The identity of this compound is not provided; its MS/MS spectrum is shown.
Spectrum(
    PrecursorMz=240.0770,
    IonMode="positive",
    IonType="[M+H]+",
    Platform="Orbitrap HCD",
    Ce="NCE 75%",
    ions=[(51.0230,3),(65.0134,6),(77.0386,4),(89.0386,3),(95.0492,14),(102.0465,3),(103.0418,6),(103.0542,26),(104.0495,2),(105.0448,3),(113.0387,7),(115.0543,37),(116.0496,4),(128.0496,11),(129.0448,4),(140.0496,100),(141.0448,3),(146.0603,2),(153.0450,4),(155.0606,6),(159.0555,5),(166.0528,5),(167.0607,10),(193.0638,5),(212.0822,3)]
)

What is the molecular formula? C13H9N3O2. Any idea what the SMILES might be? c1ccccc1-c1ccnc2c(C(=O)O)cnn12.
